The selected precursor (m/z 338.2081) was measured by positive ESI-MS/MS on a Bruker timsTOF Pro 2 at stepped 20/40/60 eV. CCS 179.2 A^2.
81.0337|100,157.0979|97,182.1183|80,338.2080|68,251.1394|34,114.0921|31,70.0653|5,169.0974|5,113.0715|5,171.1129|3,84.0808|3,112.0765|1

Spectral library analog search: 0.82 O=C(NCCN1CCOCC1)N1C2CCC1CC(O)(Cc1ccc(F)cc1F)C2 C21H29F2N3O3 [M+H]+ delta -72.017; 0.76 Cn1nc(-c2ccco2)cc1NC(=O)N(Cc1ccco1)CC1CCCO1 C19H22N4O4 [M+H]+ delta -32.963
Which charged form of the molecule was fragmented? [M+H]+
Possible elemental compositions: C10H27N9O2S (-0.1 ppm), C17H27N3O4 (+2.0 ppm), C15H29F2N3OS (+2.6 ppm); 25 CHNOPSFCl formulas within 10 ppm
Elemental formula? C17H27N3O4
Precursor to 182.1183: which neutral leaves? C7H12N2O2
Calc. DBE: 6
Structure, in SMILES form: O=C(NCCN1CCOCC1)N(Cc1ccco1)CC1CCCO1
